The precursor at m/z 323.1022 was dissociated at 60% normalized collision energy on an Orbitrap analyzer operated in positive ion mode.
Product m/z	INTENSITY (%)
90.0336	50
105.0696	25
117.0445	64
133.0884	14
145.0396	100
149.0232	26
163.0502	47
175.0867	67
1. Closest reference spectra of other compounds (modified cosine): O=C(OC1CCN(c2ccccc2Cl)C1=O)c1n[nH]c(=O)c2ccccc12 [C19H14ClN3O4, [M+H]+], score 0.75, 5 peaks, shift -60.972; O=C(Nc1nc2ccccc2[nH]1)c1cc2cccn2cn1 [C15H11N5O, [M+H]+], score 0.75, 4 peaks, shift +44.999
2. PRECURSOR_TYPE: [M+H]+
3. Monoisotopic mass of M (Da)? 322.0954
4. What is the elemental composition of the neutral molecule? C18H14N2O4
5. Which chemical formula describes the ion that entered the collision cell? C18H15N2O4+
6. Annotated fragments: 163.0502 C8H7N2O2+, 145.0396 C8H5N2O+, 117.0445 C7H5N2+
